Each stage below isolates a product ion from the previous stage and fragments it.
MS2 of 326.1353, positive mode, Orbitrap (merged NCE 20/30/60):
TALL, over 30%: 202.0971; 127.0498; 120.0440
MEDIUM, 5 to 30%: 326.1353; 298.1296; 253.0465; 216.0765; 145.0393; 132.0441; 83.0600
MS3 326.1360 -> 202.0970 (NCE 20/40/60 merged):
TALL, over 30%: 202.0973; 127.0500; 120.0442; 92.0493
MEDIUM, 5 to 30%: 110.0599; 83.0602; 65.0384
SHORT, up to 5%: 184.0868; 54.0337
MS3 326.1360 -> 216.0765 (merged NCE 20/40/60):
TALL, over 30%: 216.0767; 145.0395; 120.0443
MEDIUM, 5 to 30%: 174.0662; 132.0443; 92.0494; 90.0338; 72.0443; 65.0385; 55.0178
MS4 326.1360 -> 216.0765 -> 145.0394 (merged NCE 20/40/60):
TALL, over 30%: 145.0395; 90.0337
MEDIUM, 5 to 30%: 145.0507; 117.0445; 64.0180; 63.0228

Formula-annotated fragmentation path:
C15H16N7O2+ -(C4H4N4O)-> C11H12N3O+
C15H16N7O2+ -(C4H6N4)-> C11H10N3O2+
{"adduct": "[M+H]+", "formula": "C15H15N7O2", "smiles": "Cn1ccnc1C(=O)c1ccc(NC(=O)CCn2cnnn2)cc1"}
